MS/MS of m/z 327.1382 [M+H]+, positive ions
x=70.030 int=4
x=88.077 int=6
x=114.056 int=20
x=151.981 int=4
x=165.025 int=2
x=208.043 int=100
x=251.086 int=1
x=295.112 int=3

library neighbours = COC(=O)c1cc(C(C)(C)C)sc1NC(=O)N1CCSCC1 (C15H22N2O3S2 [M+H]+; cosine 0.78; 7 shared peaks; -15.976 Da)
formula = C15H22N2O4S
smiles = COC(=O)c1cc(C(C)(C)C)sc1NC(=O)N1CCOCC1
instrument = Bruker timsTOF Pro 2
collision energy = 40 eV
ccs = 181.0
